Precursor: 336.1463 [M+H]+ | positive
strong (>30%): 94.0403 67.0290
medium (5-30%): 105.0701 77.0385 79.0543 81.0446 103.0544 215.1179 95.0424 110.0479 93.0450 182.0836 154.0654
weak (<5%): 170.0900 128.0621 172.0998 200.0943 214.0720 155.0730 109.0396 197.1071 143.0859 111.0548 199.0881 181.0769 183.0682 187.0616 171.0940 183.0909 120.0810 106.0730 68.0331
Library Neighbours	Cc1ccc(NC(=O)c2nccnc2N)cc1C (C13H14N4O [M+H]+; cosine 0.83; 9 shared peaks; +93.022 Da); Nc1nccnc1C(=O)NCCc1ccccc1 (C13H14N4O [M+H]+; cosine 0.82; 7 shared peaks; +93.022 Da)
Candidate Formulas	C18H17N5O2 (+2.4 ppm), C8H23F2N7OS2 (+5.0 ppm), C15H23F2NO3S (+7.0 ppm), C9H20F3N5O5 (-7.8 ppm), C16H27Cl2NO2 (-8.5 ppm); 49 CHNOPSFCl formulas within 10 ppm
Formula	C18H17N5O2
Fragments	105.0701 C8H9+, 94.0403 C4H4N3+, 77.0385 C6H5+
Groups	amide; benzene ring; pyridine
Smiles	Cc1cccc(Oc2ncccc2NC(=O)c2nccnc2N)c1C
Instrument	Bruker timsTOF Pro 2
Collision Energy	60 eV
Ccs	182.0
